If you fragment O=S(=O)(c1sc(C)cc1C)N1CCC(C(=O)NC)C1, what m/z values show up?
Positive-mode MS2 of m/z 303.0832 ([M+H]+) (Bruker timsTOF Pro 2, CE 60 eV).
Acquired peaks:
MZ=70.066; intensity=35; ion=C4H8N+ | MZ=70.996; intensity=17 | MZ=77.039; intensity=41 | MZ=78.047; intensity=50 | MZ=82.066; intensity=43; ion=C5H8N+ | MZ=98.061; intensity=35; ion=C5H8NO+ | MZ=99.027; intensity=100; ion=C5H7S+ | MZ=111.027; intensity=75; ion=C6H7S+ | MZ=127.022; intensity=35 | MZ=147.027; intensity=28 | MZ=148.035; intensity=27 | MZ=176.053; intensity=27
Ion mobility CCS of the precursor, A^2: 163.9
